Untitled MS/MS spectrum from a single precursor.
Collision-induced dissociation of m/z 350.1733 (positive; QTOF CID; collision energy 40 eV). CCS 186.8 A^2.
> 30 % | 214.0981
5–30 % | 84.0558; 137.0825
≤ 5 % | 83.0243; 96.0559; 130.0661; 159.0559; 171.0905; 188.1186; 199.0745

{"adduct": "[M+H]+", "formula": "C18H19N7O", "smiles": "Cc1ccccc1-c1cc(NC(=O)Nc2ccn(CCC#N)n2)n(C)n1"}
